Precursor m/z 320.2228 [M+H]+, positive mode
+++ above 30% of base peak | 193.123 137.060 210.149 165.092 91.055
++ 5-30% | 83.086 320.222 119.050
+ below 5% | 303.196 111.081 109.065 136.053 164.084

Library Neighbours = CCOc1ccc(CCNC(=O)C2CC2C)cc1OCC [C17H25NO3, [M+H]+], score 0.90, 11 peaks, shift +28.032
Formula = C19H29NO3
Fragments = 210.149 C12H20NO2+; 193.123 C12H17O2+; 137.060 C8H9O2+
Groups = amide, benzene ring
Smiles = CCOc1ccc(CCNC(=O)C2CCCCC2)cc1OCC
Instrument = Bruker timsTOF Pro 2
Collision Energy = stepped 20/40/60 eV
Ccs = 181.6
